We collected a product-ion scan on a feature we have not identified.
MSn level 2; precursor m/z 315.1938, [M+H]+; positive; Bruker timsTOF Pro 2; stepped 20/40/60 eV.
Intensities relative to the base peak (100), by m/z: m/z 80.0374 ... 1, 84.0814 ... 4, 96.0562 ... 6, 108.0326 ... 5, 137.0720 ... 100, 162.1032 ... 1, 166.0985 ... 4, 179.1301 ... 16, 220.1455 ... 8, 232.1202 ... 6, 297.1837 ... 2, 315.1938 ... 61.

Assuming [M+H]+, subtracting the adduct gives 315.1938 - 1.0073 = 314.1865 Da for the neutral.
Of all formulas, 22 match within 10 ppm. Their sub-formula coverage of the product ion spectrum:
C14H27N4O2P -2.0 ppm, 100%
C16H22N6O +3.2 ppm, 100%
C15H26N2O5 +7.5 ppm, 100%
Both C16H22N6O and C15H26N2O5 account for the product ions equally. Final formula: C16H22N6O (+3.2 ppm, RDBE 9).
Going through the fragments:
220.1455 C12H18N3O+, loss of C4H5N3
179.1301 C9H15N4+, loss of C7H8N2O
166.0985 C8H12N3O+, loss of C8H11N3
137.0720 C7H9N2O+, loss of C9H14N4
96.0562 C4H6N3+, loss of C12H17N3O
84.0814 C5H10N+, loss of C11H13N5O; tetrahydropyridinium (piperidine type)
Candidate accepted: CCCc1cc(C(=O)N2CCC(Nc3cccnn3)CC2)[nH]n1, C16H22N6O.
